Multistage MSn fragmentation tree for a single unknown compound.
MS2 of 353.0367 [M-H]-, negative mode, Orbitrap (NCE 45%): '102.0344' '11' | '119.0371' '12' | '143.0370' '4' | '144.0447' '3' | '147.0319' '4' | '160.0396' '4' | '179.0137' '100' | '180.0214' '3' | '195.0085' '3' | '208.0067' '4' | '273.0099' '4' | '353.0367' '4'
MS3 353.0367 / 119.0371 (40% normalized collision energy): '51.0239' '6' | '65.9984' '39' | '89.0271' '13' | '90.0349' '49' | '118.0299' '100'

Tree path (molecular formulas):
C15H14ClN2O4S-, minus C8H9ClNO3S gives C7H5NO-
Question: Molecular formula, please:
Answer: C15H15ClN2O4S
Question: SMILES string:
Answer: CN(Cc1ccco1)S(=O)(=O)c1cc2c(cc1Cl)CCC(=O)N2
